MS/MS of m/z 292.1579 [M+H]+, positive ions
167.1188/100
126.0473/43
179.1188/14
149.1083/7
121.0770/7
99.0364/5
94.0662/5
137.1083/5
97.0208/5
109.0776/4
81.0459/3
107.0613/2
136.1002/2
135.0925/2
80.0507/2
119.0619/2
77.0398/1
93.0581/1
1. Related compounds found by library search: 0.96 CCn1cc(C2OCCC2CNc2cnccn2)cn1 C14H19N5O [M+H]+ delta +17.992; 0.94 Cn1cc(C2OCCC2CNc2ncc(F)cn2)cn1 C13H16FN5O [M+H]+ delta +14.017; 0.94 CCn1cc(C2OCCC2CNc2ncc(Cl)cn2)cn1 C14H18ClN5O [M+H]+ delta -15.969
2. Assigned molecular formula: C14H18FN5O
3. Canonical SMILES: C1COC(c2cnn(CC)c2)C1CNc1ncc(F)cn1
4. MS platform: Bruker timsTOF Pro 2
5. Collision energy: 20/40/60 eV combined
6. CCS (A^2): 165.3
